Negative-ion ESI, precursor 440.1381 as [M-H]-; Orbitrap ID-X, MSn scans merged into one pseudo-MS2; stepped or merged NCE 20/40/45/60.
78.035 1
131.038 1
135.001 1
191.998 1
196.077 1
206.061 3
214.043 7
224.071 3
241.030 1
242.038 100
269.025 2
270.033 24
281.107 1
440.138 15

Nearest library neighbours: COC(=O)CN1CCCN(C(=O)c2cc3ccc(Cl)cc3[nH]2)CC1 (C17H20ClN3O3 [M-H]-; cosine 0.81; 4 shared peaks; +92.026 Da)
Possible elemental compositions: C23H24ClN3O4 (-0.4 ppm), C12H22F2N9O5P (+0.9 ppm), C18H25Cl2N7O2 (+1.6 ppm), C21H23N5O4S (-3.9 ppm); 106 CHNOPSFCl formulas within 5 ppm
What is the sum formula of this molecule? C23H24ClN3O4
Assign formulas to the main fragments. 270.033 C15H9ClNO2-, 242.038 C14H9ClNO-, 214.043 C13H9ClN-
What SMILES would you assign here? O=C1C(=O)N(CCCN2CCOCC2)C(c2cccnc2)C1=C(O)c1ccc(Cl)cc1
